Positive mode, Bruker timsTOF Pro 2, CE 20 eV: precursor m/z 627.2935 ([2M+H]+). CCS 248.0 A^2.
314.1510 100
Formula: C17H19N3O3
Fragments: 314.1510 C17H20N3O3+
